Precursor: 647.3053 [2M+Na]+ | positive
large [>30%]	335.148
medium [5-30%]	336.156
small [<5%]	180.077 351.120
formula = C17H20N4O2
fragments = 335.148 C17H20N4NaO2+
smiles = COC(=O)c1ccc(NCCN2CCc3ccccc3C2)nn1
instrument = Bruker timsTOF Pro 2
collision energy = 20/40/60 eV combined
ccs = 247.1
